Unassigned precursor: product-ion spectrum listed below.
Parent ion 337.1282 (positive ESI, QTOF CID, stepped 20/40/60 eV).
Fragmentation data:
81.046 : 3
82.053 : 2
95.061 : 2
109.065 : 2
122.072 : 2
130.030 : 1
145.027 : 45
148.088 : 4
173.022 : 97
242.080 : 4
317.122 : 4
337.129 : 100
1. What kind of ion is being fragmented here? [M+H]+
2. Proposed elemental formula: C16H15F3N4O
3. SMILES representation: O=C(c1ccccc1C(F)(F)F)N1CCN(c2cnccn2)CC1
